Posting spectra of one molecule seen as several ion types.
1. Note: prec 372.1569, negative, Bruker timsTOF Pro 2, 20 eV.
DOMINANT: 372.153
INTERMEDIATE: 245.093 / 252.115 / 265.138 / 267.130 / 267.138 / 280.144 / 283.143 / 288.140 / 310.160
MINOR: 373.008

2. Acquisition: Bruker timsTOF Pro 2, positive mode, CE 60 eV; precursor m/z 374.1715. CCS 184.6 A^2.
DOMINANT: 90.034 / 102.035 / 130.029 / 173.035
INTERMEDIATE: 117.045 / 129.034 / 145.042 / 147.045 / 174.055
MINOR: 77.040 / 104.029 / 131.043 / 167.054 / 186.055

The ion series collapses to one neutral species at 373.1642 from 372.1569 as [M-H]-, 373.1642 from 374.1715 as [M+H]+.
Question: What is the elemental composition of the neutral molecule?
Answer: C19H23N3O5
Question: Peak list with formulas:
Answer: from the [M-H]- precursor, 310.160 C18H20N3O2-; 288.140 C15H18N3O3-; 252.115 C15H14N3O-
Question: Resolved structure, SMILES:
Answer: CC(C)(C)c1noc(-c2ccccc2C(=O)N2CCOC(CC(=O)O)C2)n1
